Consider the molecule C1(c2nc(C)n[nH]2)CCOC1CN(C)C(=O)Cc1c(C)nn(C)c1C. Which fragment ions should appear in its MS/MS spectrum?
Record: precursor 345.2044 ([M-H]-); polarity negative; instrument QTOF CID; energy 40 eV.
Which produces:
big peaks (>30%): m/z 195.1264
mid-size peaks (5-30%): m/z 121.0642 122.0728
